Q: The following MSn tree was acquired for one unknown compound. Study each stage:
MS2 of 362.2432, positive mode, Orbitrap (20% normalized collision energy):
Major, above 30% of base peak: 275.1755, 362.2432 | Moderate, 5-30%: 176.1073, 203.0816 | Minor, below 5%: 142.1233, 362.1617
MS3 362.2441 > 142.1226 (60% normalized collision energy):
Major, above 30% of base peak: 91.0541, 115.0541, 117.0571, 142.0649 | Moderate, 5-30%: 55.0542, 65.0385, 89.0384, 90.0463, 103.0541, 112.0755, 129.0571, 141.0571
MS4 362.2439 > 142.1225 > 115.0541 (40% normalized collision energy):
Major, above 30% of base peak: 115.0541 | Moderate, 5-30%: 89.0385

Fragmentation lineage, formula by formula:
C20H32N3O3+ -(C12H16N2O2)-> C8H16NO+
Question: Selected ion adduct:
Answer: [M+H]+
Question: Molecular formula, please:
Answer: C20H31N3O3
Question: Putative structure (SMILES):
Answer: COc1cccc2c1CCN(CC(=O)NCC(C)(C)N1CCOCC1)C2
